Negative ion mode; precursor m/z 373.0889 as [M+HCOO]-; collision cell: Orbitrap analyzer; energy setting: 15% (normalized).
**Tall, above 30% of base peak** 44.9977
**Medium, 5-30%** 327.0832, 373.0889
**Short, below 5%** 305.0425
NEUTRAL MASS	328.0915
FORMULA	C14H20N2O3S2
FRAGMENTS	327.0832 C14H19N2O3S2-
NEUTRAL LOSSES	CH2O2 (formic acid from the adduct) to 327.0832
SMILES	C1CN(S(=O)(=O)C2CC2)CCC1CNC(=O)c1ccsc1
